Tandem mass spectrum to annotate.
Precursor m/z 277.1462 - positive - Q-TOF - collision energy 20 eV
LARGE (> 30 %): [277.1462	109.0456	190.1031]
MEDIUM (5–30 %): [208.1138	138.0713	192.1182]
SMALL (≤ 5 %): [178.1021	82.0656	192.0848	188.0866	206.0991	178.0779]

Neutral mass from [M+H]+: 277.1462 - 1.0073 = 276.1389 Da.
formula_candidates=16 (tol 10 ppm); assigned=C14H17FN4O; error=+1.0 ppm; rdbe=8
Which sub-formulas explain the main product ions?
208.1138 C12H15FNO+, loss of C2H3N3
192.1182 C12H15FN+, loss of C2H3N3O
190.1031 C12H13FN+, loss of C2H5N3O
138.0713 C8H9FN+, loss of C6H9N3O
109.0456 C7H6F+, loss of C7H12N4O; fluorobenzyl
Structural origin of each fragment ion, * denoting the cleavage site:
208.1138 *CC1(O)CCN(Cc2cccc(F)c2)C1
192.1182 *CC1(*)CCN(Cc2cccc(F)c2)C1
190.1031 *CC1(*)CCN(Cc2cccc(F)c2)C1
109.0456 *Cc1cccc(F)c1
Confirmed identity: 1-[(3-fluorophenyl)methyl]-3-[(1H-1,2,3-triazol-1-yl)methyl]pyrrolidin-3-ol, C14H17FN4O, OC1(Cn2ccnn2)CCN(Cc2cccc(F)c2)C1
